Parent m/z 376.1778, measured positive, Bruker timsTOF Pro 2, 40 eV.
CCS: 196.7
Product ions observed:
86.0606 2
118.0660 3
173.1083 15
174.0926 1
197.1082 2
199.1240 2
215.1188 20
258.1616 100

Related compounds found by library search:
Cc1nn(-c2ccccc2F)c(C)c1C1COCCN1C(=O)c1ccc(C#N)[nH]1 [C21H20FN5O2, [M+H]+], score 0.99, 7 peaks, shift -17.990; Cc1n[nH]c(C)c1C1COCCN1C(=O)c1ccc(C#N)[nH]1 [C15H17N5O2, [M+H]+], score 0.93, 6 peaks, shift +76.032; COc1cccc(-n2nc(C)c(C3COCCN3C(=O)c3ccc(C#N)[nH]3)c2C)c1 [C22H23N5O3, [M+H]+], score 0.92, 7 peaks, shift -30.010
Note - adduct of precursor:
[M+H]+
Which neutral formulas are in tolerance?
C10H26FN7O5S (+1.4 ppm), C21H21N5O2 (+2.7 ppm), C20H25NO6 (+6.2 ppm), C12H29N3O8S (+8.0 ppm); 72 CHNOPSFCl formulas within 10 ppm
Formula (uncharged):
C21H21N5O2
Which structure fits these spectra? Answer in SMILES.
Cc1nn(-c2ccccc2)c(C)c1C1COCCN1C(=O)c1ccc(C#N)[nH]1
Identified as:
5-[3-(3,5-dimethyl-1-phenyl-1H-pyrazol-4-yl)morpholine-4-carbonyl]-1H-pyrrole-2-carbonitrile
